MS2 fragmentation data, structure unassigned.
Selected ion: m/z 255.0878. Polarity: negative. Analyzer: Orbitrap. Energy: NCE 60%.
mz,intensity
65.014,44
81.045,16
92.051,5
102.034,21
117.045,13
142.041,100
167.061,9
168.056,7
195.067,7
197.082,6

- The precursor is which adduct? [M-H]-
- Which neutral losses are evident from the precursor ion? C2H4O2 (acetic acid) to 195.067
- What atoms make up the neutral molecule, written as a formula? C13H12N4O2
- Putative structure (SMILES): c1ccc2c(c1)nc(-c1ccn(C)n1)n2CC(=O)O
